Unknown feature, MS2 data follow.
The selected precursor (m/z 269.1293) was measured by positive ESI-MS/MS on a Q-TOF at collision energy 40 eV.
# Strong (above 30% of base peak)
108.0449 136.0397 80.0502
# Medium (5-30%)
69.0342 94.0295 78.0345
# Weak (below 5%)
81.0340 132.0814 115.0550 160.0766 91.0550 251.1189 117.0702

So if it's [M+H]+, the molecule itself is 269.1293 - 1.0073 = 268.1220 Da.
Candidates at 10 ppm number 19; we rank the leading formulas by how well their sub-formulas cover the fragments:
C16H16N2O2 +3.2 ppm, 100%
C13H17FN2O3 -1.1 ppm, 99%
C13H20N2O2S -9.4 ppm, 99%
Result: C16H16N2O2 (+3.2 ppm, RDBE 10). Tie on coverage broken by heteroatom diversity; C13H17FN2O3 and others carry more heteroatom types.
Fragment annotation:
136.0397 C7H6NO2+, loss of C9H11N
132.0814 C9H10N+, loss of C7H7NO2
115.0550 C9H7+, loss of C7H10N2O2
108.0449 C6H6NO+, loss of C10H11NO
94.0295 C5H4NO+, loss of C11H13NO
80.0502 C5H6N+, loss of C11H11NO2
78.0345 C5H4N+, loss of C11H13NO2
Record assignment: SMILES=O=C(Nc1ccc2c(c1)CCC2)c1ncoc1C1CC1; formula=C16H16N2O2
